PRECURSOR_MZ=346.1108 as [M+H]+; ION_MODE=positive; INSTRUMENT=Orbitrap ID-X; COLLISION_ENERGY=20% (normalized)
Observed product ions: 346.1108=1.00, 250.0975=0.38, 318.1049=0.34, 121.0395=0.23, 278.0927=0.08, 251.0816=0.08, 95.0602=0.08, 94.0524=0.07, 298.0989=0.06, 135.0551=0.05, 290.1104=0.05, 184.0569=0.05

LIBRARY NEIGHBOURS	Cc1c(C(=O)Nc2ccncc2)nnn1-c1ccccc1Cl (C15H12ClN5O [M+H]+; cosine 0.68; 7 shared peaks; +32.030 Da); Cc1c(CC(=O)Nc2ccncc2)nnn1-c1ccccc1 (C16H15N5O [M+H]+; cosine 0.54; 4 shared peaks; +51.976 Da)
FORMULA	C16H13F2N5O2
FRAGMENTS	121.0395 C6H5N2O+, 95.0602 C5H7N2+
SMILES	O(c1ccc(-n2nnc(C(=O)Nc3cccnc3)c2C)cc1)C(F)F
